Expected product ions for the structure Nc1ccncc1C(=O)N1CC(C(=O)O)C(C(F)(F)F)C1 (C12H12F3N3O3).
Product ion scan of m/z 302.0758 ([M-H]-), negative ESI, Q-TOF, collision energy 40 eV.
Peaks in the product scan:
strong (>30%): 118.041 [C6H4N3-]
medium (5-30%): 136.051 [C6H6N3O-] 146.035 [C7H4N3O-] 183.044 198.068 [C11H8N3O-]
weak (<5%): 93.046 [C5H5N2-] 148.051 [C7H6N3O-] 171.055 [C10H7N2O-]
Collision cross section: 158.6
